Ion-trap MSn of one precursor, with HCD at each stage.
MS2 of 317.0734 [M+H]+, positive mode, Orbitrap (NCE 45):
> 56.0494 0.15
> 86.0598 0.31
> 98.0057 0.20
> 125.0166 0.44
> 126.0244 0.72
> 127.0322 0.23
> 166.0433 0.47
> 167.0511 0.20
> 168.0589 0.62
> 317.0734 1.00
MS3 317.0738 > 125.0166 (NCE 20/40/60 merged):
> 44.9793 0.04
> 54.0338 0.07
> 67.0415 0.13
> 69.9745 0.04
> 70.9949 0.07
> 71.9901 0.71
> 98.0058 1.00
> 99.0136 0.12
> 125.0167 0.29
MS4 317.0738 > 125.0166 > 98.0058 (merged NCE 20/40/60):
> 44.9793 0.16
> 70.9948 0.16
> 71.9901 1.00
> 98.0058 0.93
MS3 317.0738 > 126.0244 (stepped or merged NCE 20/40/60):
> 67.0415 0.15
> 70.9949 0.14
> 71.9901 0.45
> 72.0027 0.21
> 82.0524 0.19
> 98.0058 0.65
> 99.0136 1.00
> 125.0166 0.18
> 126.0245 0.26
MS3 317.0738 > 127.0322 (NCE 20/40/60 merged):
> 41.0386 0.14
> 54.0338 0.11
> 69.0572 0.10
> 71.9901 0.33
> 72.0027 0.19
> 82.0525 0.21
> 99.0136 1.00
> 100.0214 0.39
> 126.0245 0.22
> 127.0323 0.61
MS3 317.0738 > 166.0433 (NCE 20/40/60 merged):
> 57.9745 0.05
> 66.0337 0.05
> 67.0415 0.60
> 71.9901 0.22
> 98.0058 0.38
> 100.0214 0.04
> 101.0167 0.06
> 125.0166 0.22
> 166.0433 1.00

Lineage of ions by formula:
C11H17N4O3S2+ -(C4H9NO3S)-> C7H8N3S+
From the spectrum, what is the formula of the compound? C11H16N4O3S2. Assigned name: 4-({6-ETHYL-2-METHYLIMIDAZO[2,1-B][1,3,4]THIADIAZOL-5-YL}SULFONYL)MORPHOLINE. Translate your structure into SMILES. CCc1nc2sc(C)nn2c1S(=O)(=O)N1CCOCC1.
